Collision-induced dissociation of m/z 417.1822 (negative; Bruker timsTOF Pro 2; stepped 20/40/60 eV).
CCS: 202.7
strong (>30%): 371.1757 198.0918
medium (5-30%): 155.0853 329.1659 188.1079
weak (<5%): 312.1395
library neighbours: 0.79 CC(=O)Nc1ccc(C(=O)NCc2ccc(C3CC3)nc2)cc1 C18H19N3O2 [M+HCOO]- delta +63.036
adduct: [M+HCOO]-
formula: C24H24N2O2
fragments: 371.1757 C24H23N2O2-, 329.1659 C22H21N2O-, 198.0918 C13H12NO-
rdbe: 14
name: 2-(2-acetyl-1,2,3,4-tetrahydroisoquinolin-1-yl)-N-[(naphthalen-2-yl)methyl]acetamide
smiles: CC(=O)N1CCc2ccccc2C1CC(=O)NCc1ccc2ccccc2c1
